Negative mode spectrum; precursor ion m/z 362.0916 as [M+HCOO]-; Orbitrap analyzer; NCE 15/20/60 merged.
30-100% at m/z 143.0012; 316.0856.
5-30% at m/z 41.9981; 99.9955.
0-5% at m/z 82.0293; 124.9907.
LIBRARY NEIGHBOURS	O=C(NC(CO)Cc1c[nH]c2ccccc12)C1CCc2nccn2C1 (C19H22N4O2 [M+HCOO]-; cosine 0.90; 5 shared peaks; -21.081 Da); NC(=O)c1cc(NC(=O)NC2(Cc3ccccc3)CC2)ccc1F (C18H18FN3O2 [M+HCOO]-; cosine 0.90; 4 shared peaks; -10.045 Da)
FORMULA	C16H16ClN3O2
FRAGMENTS	316.0856 C16H15ClN3O2-; 143.0012 C5H4ClN2O-; 99.9955 C4H3ClN-; 41.9981 CNO-
GROUPS	amide; lactam; benzene ring; aryl chloride
NAME	rac-4-chloro-N-[(2R,3S)-6-oxo-2-phenylpiperidin-3-yl]-1H-pyrrole-2-carboxamide
SMILES	O=C1CCC(NC(=O)c2cc(Cl)c[nH]2)C(c2ccccc2)N1
